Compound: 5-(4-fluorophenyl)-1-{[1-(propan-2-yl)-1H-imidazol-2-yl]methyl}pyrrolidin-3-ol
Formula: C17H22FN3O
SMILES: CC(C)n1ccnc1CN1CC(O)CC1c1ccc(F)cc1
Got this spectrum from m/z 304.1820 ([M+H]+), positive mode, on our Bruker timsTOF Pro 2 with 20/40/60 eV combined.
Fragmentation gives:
mz = [81.0451,109.0455,111.0924,123.0926,127.0549,133.0455,146.0536,147.0611,149.0770,159.0613,176.0878,182.1294,194.0984,304.1828]
rel_int = [73,39,3,100,4,2,3,13,7,2,11,3,26,55]
Ion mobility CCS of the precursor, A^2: 169.1
